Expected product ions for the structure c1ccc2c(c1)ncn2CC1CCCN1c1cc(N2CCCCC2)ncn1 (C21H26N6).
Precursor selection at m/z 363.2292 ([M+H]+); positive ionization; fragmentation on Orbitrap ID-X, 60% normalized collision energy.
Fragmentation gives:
135.0916 3;
191.1290 7 (C10H15N4+);
203.1291 2 (C11H15N4+);
217.1449 8 (C12H17N4+);
245.1761 100 (C14H21N4+)
